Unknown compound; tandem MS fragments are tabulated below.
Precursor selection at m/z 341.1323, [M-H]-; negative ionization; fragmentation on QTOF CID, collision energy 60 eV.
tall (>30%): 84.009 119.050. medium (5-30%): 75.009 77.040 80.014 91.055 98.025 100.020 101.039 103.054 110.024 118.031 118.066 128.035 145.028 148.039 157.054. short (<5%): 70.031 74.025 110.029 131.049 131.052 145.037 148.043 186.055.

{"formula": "C16H20F2N2O4", "groups": "amide; lactam; alcohol; benzene ring; morpholine", "smiles": "CCN1C(=O)COC(C(=O)NCC(F)(F)CO)C1c1ccccc1", "name": "(2S,3R)-N-(2,2-difluoro-3-hydroxypropyl)-4-ethyl-5-oxo-3-phenylmorpholine-2-carboxamide"}
